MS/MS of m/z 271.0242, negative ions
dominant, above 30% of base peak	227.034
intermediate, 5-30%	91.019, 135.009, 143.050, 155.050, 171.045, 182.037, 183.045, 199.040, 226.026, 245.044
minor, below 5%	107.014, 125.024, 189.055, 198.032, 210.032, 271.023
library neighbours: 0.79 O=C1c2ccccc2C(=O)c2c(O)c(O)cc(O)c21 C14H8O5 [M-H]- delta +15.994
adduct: [M-H]-
neutral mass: 272.0321
candidate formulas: C10H12F4S2 (-0.7 ppm), C9H15Cl2FN2S (-0.8 ppm), C14H8O6 (-2.2 ppm), C8H17O4PS2 (+3.3 ppm), C12H8ClF3N2 (-4.9 ppm); 18 CHNOPSFCl formulas within 5 ppm
formula: C14H8O6
precursor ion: C14H7O6-
neutral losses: CO2 (carbon dioxide) to 227.034
groups: carboxylic acid; phenol; benzene ring
name: 2,8-dihydroxy-9-oxo-9h-xanthene-6-carboxylic acid
smiles: O=C(O)c1cc(O)c2c(=O)c3cc(O)ccc3oc2c1
instrument: Orbitrap ID-X
collision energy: NCE 45%
